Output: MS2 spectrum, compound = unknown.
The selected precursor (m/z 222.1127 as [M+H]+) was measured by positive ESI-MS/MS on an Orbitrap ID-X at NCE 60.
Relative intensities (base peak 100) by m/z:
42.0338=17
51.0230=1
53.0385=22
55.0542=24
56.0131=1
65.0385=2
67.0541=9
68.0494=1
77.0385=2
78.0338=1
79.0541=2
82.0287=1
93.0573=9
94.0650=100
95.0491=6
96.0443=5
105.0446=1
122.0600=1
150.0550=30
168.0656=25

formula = C12H15NO3
smiles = Cc1cc(C)c(C(=O)O)c(OC2CCC2)n1
